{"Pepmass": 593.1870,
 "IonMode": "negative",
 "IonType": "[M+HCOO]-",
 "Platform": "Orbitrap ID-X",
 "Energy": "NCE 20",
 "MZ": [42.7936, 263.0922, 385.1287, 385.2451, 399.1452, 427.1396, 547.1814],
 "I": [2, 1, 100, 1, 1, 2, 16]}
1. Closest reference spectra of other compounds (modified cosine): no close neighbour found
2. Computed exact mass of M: 548.1894
3. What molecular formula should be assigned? C27H32O12
4. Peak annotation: 547.1814 C27H31O12-; 385.1287 C21H21O7-
5. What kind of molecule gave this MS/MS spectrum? Flavonoids
6. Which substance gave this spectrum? Maohuoside A
7. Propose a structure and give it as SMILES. COc1ccc(-c2oc3c(CCC(C)(C)O)c(OC4OC(CO)C(O)C(O)C4O)cc(O)c3c(=O)c2O)cc1
